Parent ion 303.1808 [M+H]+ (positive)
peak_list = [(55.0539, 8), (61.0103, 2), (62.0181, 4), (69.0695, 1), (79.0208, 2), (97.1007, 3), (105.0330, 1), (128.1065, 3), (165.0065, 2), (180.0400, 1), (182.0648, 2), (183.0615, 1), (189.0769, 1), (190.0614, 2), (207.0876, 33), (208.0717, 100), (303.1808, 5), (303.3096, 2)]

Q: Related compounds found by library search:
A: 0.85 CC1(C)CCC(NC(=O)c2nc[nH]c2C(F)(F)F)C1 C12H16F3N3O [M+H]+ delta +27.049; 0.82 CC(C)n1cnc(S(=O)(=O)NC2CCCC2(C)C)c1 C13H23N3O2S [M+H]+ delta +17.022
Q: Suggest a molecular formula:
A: C16H22N4O2
Q: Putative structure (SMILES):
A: CCOc1ccc2nc(C(=O)NC3CCCCCC3)cn2n1
Q: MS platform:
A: Orbitrap ID-X
Q: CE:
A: 30% (normalized)
